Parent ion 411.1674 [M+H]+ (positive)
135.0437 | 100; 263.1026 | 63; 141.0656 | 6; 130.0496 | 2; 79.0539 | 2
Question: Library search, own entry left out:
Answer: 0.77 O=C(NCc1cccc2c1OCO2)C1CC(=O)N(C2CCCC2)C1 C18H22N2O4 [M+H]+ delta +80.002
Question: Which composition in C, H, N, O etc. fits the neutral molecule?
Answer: C21H22N4O5
Question: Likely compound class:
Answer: Organic acids and derivatives > Carboxylic acids and derivatives > Amino acids, peptides, and analogues
Question: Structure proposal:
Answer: O=C(CCCNC(=O)N1CC(=O)Nc2ccccc21)NCc1ccc2c(c1)OCO2
Question: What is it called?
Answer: N-{4-[(1,3-benzodioxol-5-ylmethyl)amino]-4-oxobutyl}-3-hydroxyquinoxaline-1(2H)-carboxamide
Question: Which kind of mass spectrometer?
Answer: Orbitrap ID-X
Question: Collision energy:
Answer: stepped or merged NCE 15/20/60
